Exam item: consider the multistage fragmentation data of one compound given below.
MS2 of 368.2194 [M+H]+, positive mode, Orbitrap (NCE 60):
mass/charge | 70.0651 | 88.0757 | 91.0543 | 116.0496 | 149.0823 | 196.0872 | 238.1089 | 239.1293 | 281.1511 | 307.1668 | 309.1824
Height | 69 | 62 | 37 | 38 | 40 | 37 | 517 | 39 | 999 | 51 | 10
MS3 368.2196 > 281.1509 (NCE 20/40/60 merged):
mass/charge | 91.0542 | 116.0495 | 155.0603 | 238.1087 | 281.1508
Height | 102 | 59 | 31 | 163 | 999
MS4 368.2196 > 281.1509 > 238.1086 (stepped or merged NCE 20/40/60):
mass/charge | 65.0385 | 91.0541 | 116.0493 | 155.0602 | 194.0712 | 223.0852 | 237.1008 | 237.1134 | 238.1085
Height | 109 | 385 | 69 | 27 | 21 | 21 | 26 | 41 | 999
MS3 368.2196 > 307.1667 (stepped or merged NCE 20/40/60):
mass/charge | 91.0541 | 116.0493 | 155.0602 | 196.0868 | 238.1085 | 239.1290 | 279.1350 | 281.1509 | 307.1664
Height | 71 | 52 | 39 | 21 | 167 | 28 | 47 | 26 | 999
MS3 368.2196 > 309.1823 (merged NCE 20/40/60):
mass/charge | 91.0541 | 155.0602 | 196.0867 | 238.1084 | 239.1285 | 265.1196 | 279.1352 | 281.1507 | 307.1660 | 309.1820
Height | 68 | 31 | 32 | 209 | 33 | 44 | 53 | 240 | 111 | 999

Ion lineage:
C19H26N7O+ -(C4H9NO)-> C15H17N6+ -(C2H5N)-> C13H12N5+
C19H26N7O+ -(C2H7NO)-> C17H19N6+
C19H26N7O+ -(C2H5NO)-> C17H21N6+
- Candidate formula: C19H25N7O
- Top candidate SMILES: Cc1ccccc1Nc1nc(N2CCN(CCO)CC2)nc2c1cnn2C
